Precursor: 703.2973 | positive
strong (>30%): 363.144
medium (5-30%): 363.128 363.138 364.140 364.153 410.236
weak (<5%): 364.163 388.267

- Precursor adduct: [2M+Na]+
- Suggest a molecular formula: C18H20N4O3
- Top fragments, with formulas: 363.144 C18H20N4NaO3+
- MS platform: Bruker timsTOF Pro 2
- Energy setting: 20 eV
- CCS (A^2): 262.7
